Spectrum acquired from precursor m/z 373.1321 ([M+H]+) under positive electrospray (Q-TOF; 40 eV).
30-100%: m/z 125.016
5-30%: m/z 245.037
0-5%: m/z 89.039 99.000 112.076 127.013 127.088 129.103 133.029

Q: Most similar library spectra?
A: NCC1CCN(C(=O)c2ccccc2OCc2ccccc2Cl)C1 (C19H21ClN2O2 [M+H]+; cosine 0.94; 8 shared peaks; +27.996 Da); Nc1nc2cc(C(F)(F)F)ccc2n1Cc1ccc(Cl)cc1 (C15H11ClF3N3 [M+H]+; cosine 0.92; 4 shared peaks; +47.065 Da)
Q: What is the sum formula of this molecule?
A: C20H21ClN2O3
Q: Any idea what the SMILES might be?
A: NC(=O)C1CCN(C(=O)c2ccccc2OCc2ccccc2Cl)CC1
Q: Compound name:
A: 1-{2-[(2-chlorophenyl)methoxy]benzoyl}piperidine-4-carboxamide
